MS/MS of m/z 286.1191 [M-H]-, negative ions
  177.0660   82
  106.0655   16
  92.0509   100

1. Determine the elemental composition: C15H17N3O3
2. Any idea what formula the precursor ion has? C15H16N3O3-
3. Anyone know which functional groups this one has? amide; benzene ring
4. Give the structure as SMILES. Cc1noc(C)c1CN(C)C(=O)C(=O)Nc1ccccc1
5. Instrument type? Bruker timsTOF Pro 2
6. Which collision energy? 20/40/60 eV combined
7. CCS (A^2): 178.2
